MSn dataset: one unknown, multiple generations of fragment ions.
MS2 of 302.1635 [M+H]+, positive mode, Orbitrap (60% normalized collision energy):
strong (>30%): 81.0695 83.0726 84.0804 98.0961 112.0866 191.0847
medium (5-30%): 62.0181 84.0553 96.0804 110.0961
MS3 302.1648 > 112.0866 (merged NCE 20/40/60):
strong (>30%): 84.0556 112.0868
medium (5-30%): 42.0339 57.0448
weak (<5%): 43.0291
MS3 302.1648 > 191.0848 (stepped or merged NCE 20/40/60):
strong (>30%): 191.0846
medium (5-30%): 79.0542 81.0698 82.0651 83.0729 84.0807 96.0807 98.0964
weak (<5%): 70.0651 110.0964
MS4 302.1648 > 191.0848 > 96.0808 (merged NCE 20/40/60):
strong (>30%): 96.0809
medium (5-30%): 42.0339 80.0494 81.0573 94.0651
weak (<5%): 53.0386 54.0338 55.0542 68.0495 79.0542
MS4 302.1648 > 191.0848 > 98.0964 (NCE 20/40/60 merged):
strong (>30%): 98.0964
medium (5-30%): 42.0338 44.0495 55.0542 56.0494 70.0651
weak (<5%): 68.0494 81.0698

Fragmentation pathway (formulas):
C12H24N5O2S+ -(C7H14N2O2S)-> C5H10N3+
C12H24N5O2S+ -(C5H9N3)-> C7H15N2O2S+ -(CH5NO2S)-> C6H10N+
C12H24N5O2S+ -(C5H9N3)-> C7H15N2O2S+ -(CH3NO2S)-> C6H12N+
Predicted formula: C12H23N5O2S
What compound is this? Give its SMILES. CCn1c(C)nnc1CN1CCCCC1CS(N)(=O)=O
